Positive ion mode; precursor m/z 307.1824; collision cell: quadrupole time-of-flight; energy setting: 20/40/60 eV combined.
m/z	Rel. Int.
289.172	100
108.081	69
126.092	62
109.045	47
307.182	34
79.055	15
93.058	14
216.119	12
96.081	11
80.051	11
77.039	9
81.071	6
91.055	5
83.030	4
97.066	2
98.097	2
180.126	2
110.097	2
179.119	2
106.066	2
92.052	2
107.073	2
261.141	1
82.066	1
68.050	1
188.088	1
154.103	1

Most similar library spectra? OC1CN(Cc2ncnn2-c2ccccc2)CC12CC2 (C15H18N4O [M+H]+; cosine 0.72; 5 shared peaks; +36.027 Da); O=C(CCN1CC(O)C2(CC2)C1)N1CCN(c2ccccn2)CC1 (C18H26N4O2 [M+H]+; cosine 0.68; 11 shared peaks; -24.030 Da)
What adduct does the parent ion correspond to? [M+H]+
neutral_monoisotopic_mass: 306.1744
Molecular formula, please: C17H23FN2O2
2D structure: CCN(Cc1cccc(F)c1)C(=O)CN1CC(O)C2(CC2)C1
